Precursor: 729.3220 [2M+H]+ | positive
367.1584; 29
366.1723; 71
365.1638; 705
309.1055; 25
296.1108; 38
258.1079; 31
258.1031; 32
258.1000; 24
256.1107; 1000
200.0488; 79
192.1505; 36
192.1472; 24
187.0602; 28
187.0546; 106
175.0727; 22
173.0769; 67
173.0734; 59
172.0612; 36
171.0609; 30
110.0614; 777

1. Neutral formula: C17H24N4O3S
2. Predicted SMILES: O=S(=O)(c1cn(CC(C)C)cn1)N1CCC(Oc2ccc(C)nc2)C1
3. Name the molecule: 2-methyl-5-[(1-{[1-(2-methylpropyl)-1H-imidazol-4-yl]sulfonyl}pyrrolidin-3-yl)oxy]pyridine
4. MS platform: Bruker timsTOF Pro 2
5. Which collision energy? 60 eV
6. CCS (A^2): 262.8
